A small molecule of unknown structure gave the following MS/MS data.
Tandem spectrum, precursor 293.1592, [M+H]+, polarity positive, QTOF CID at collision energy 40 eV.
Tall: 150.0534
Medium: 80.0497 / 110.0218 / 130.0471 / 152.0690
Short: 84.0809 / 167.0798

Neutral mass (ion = [M+H]+): 293.1592 - 1.0073 = 292.1519 Da.
16 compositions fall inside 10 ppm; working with C12H19F3N4O (+2.8 ppm; RDBE 4).
Can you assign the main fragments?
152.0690 C6H9F3N+, loss of C6H11N3O
150.0534 C6H7F3N+, loss of C6H13N3O
110.0218 C3H3F3N+, loss of C9H17N3O
84.0809 C5H10N+, loss of C7H10F3N3O
80.0497 C5H6N+, loss of C7H14F3N3O
Substructures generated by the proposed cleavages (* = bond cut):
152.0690 *C1CCN(CC(F)(F)F)C1
150.0534 *C1CCN(CC(F)(F)F)C1
84.0809 *CN1CCC(*)C1
80.0497 *CN1CCC(*)C1
The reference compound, CCc1nc(CN(C)C2CCN(CC(F)(F)F)C2)no1, has the formula C12H19F3N4O.
